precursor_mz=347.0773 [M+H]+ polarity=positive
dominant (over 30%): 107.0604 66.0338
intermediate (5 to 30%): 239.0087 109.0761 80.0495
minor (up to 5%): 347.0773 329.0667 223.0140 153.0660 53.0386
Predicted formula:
C16H12F2N4OS
Molecular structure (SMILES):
Cc1ncnc(C(=O)Nc2nc(-c3ccc(F)cc3F)cs2)c1C
Name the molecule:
N-[4-(2,4-Difluorophenyl)-1,3-thiazol-2-yl]-5,6-dimethylpyrimidine-4-carboxamide
MS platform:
Orbitrap ID-X
CE:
45% (normalized)
